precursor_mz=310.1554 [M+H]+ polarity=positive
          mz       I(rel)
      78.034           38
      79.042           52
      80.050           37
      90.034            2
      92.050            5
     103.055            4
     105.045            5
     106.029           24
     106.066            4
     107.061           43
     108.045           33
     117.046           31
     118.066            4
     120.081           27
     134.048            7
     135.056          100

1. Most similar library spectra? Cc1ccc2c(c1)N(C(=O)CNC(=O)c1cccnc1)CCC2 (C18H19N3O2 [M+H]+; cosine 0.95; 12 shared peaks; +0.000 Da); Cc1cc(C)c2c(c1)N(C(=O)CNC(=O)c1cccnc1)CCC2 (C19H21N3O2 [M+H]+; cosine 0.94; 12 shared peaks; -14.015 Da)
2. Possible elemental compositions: C18H19N3O2 (+1.3 ppm), C12H25Cl2N5 (-1.9 ppm), C13H20ClN7 (+4.1 ppm), C10H24ClN7S (-6.9 ppm); 27 CHNOPSFCl formulas within 10 ppm
3. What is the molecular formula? C18H19N3O2
4. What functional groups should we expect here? amide; benzene ring; pyridine
5. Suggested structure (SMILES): CC1CCN(C(=O)CNC(=O)c2cccnc2)c2ccccc21
6. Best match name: N-[2-(4-methyl-1,2,3,4-tetrahydroquinolin-1-yl)-2-oxoethyl]pyridine-3-carboxamide
7. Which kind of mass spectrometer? Bruker timsTOF Pro 2
8. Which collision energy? 60 eV
9. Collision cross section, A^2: 186.8
